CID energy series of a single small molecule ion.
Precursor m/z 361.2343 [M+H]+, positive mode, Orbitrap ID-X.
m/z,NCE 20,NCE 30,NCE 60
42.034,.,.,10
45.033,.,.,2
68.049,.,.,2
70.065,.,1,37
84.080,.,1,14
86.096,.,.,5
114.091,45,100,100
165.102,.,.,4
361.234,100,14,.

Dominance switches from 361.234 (C18H29N6O2+) to 114.091 (C6H12NO+) across the collision energy range.
Q: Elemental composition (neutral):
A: C18H28N6O2
Q: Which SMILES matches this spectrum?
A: C1CN(CCn2cc(NC(=O)c3cn(C)nc3C(C)(C)C)cn2)CCO1
